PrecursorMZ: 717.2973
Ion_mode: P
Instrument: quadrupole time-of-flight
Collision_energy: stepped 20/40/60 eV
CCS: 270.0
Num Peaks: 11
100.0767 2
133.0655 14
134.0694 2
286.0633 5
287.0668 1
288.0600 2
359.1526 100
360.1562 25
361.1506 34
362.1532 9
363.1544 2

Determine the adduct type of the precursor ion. [2M+H]+
Write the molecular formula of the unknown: C20H23ClN2O2
Inferred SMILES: c1(NC(=O)c2cccc(C)c2C)ccc(C(=O)N(CC)CC)c(Cl)c1
